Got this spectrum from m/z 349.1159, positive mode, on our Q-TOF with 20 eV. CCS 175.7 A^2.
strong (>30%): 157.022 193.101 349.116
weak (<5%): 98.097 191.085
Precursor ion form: [M+H]+
Composition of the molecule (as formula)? C15H22ClFN2O2S
What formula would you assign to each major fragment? 98.097 C6H12N+
Putative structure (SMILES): CC(c1ccc(F)c(Cl)c1)N1CCC(CNS(C)(=O)=O)CC1
